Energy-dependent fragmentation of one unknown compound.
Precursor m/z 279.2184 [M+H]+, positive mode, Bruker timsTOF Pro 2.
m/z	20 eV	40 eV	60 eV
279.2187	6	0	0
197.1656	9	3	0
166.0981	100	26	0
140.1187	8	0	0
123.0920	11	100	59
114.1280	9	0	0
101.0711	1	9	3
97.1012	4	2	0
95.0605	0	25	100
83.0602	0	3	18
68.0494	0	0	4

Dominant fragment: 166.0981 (C8H12N3O+) at low energy, 95.0605 (C5H7N2+) at high energy.
Q: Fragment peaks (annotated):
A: 166.0981 C8H12N3O+; 123.0920 C7H11N2+; 95.0605 C5H7N2+; 83.0602 C4H7N2+
Q: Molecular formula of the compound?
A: C15H26N4O
Q: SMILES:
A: CCC1(CNC(=O)NCCCn2cc(C)cn2)CCC1
